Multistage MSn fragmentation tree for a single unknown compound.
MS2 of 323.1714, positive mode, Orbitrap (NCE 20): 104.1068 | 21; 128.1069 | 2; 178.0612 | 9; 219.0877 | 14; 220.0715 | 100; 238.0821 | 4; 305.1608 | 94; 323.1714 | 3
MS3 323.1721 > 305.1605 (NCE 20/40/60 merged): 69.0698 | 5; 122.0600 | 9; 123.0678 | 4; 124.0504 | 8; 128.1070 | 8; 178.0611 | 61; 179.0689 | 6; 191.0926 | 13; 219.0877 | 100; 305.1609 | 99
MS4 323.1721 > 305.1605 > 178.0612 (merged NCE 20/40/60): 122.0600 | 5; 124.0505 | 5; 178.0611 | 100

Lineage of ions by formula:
C15H23N4O4+ -(H2O)-> C15H21N4O3+ -(C7H13NO)-> C8H8N3O2+
Selected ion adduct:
[M+H]+
Candidate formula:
C15H22N4O4
Structure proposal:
Cc1[nH]c2cc(=O)[nH]n2c(=O)c1CCC(=O)NC(CO)C(C)C
